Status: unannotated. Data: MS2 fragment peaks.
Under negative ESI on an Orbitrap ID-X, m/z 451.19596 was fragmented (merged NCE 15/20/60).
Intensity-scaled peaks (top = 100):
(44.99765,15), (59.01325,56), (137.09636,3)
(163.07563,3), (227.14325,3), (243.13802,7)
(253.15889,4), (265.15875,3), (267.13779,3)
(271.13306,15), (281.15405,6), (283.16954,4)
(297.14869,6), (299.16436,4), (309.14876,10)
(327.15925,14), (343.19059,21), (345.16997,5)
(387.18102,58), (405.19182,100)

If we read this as [M+HCOO]-, the neutral should be 451.19596 - 44.9982 = 406.1978 Da.
5 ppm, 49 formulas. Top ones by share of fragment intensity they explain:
C16H23FN10O2 -2.9 ppm, 71%
C22H30O7 -3.4 ppm, 97%
C18H35ClN4S2 -3.5 ppm, 72%
C18H26F4N4O2 -3.5 ppm, 87%
C22H30O7 explains the most fragment signal, so it is taken as the formula (-3.4 ppm, 8 rings plus double bonds).
Going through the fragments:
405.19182 C22H29O7-, loss of formic acid from the adduct (CH2O2)
387.18102 C22H27O6-, loss of CH4O3
343.19059 C21H27O4-, loss of C2H4O5
327.15925 C20H23O4-, loss of C3H8O5
271.13306 C17H19O3-, loss of C6H12O6
59.01325 C2H3O2-, loss of C21H28O7; acetate or sugar cross-ring ion
44.99765 CHO2-, loss of C22H30O7
Biosynthetic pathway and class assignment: Terpenoids > Diterpenoids > Kaurane and Phyllocladane diterpenoids
Which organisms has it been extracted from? Isodon longitubus, Isodon rugosus, Isodon rubescens, Isodon serra, among others
Thus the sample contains Lasiokaurin (C22H30O7), drawn as C=C1C(=O)C23C(O)C1CCC2C12COC3(O)C(O)C1C(C)(C)CCC2OC(C)=O.
